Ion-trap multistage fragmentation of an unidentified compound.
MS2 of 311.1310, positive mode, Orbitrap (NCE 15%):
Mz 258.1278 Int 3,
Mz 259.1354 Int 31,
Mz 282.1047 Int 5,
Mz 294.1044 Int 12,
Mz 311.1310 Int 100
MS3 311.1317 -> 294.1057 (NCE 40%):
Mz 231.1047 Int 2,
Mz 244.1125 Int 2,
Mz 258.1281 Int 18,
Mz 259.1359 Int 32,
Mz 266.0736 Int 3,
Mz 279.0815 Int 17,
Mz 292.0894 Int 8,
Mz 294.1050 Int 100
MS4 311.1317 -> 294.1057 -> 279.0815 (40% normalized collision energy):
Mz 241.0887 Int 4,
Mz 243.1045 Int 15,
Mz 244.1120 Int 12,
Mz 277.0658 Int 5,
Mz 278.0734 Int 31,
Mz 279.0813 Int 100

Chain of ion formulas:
C19H20ClN2+ -(H3N)-> C19H17ClN+ -(CH3)-> C18H14ClN+
1. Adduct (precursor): [M+H]+
2. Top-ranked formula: C19H19ClN2
3. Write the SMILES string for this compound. Clc1ccc2c(c1)CCc1cccnc1C2=C1CCNCC1
4. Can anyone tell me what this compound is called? Desloratadine
